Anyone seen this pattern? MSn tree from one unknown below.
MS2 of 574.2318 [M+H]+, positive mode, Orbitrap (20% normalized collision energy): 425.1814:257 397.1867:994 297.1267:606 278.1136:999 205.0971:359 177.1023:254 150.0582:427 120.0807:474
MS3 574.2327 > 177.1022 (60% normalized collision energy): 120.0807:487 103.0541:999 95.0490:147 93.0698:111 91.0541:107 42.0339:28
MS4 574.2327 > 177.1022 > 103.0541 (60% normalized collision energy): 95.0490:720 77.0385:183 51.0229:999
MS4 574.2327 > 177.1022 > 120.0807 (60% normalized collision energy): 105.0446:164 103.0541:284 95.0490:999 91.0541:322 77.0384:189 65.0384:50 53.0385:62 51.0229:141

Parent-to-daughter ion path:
C27H36N5O7S+ -(C17H23N3O6S)-> C10H13N2O+ -(C2H6N2O)-> C8H7+
C27H36N5O7S+ -(C17H23N3O6S)-> C10H13N2O+ -(C2H3NO)-> C8H10N+
Molecular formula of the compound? C27H35N5O7S. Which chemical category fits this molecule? Amino acids, peptides, and analogues. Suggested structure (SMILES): CSCCC(NC(=O)C(Cc1ccccc1)NC(=O)CNC(=O)CNC(=O)C(N)Cc1ccc(O)cc1)C(=O)O. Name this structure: MET-enkephalin. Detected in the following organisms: Mytilus edulis.
